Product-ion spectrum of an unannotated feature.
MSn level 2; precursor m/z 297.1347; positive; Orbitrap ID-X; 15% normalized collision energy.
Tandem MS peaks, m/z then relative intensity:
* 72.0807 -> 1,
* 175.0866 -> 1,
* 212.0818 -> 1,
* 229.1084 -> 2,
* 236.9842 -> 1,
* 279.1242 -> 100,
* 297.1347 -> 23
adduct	[M+H]+
precursor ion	C16H17N4O2+
fragments	279.1242 C16H15N4O+
formula	C16H16N4O2
smiles	OC(c1ccccc1)c1cnn(Cc2noc(C3CC3)n2)c1
